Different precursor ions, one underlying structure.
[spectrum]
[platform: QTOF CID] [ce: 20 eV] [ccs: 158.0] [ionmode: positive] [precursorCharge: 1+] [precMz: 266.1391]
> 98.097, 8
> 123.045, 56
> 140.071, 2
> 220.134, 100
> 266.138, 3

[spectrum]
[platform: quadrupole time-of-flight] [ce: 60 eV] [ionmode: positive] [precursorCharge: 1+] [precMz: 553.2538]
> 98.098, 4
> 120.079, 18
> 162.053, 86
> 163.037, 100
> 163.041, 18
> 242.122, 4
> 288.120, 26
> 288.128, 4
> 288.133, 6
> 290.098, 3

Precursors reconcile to 265.1318 from 266.1391 as [M+H]+, 265.1323 from 553.2538 as [2M+Na]+.
Top-ranked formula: C14H19NO4
Which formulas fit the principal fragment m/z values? from the [M+H]+ precursor, 220.134 C13H18NO2+; 123.045 C7H7O2+; 98.097 C6H12N+
Propose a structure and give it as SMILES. CCc1ccc(C(=O)NC2(C(=O)O)CCCCC2)o1
